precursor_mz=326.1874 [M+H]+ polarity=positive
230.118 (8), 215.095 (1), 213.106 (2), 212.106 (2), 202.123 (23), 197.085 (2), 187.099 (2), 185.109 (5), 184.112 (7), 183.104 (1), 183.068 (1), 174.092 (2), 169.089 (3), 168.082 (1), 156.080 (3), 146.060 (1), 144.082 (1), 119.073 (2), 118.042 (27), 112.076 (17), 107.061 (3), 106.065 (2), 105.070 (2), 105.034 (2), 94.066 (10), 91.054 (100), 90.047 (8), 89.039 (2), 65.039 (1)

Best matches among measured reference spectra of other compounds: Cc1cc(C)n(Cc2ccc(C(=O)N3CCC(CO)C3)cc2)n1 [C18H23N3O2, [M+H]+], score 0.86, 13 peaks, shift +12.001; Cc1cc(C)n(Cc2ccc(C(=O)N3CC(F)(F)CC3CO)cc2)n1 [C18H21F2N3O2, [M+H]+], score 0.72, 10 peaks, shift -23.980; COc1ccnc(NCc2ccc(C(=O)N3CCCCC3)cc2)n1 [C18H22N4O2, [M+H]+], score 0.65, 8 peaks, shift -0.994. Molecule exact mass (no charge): 325.1790. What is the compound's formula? C19H23N3O2. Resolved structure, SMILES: Cc1cc(C)n(Cc2ccc(C(=O)N3CC(O)C4(CC4)C3)cc2)n1. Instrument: Bruker timsTOF Pro 2. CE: 40 eV. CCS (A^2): 189.5.
